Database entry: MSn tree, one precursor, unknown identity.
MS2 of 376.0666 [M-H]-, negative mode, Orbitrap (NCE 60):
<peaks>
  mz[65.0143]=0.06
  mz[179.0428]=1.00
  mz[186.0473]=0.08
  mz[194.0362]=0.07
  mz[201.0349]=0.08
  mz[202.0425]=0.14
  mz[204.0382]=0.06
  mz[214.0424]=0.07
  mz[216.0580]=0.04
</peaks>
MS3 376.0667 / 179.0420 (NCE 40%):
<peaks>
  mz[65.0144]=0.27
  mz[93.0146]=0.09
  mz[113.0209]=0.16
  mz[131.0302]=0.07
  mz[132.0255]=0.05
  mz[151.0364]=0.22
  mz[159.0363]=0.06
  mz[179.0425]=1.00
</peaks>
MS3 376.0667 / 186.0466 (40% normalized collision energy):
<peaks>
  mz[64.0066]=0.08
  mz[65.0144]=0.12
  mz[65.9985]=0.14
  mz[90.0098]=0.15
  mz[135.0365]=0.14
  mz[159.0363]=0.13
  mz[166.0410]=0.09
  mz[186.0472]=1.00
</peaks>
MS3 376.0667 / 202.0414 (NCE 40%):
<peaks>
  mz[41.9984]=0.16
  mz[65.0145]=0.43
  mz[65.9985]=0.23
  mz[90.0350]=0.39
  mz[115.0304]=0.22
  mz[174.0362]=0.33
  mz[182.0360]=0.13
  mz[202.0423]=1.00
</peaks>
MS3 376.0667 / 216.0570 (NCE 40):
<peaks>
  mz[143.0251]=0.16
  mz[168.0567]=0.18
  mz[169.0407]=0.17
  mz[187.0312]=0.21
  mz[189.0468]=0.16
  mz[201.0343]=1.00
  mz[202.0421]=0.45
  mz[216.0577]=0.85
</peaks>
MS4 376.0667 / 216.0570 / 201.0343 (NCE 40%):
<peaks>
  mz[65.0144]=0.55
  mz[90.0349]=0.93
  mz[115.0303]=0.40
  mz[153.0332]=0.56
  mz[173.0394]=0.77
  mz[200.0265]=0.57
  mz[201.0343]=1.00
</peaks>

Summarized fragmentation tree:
C18H13ClF2N3O2-, minus C9H8ClNO2 gives C9H5F2N2-
C18H13ClF2N3O2-, minus C8H8ClFO2 gives C10H5FN3-
{"formula": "C18H14ClF2N3O2", "smiles": "O=C(NCC(O)c1cccc(Cl)c1)c1cn[nH]c1-c1c(F)cccc1F"}
